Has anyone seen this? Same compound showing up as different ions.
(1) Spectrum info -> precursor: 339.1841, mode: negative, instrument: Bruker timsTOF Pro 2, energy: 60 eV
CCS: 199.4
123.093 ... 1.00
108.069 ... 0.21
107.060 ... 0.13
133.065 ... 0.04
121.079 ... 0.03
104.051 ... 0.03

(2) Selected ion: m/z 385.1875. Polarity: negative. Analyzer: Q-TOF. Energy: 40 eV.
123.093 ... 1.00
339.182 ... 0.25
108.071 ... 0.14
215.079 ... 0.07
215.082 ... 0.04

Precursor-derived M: 340.1914 from 339.1841 as [M-H]-, 340.1893 from 385.1875 as [M+HCOO]-.
- Which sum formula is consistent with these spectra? C19H24N4O2
- For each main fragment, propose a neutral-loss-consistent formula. from the [M+HCOO]- precursor, 339.182 C19H23N4O2-; 215.082 C12H11N2O2-; 123.093 C7H11N2-; 108.071 C6H8N2-
- Connectivity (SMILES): Cc1n[nH]c(C(C)C)c1C(=O)NCc1ccc(C(=O)NC2CC2)cc1
